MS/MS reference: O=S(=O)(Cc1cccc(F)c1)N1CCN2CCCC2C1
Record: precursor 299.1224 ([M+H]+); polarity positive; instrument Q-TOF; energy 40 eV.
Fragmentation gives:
109.0457 100 C7H6F+
84.0822 17 C5H10N+
125.1083 9 C7H13N2+
83.0303 6
81.0585 4 C5H7N+
82.0658 2 C5H8N+
96.0818 2 C6H10N+
CCS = 165.6
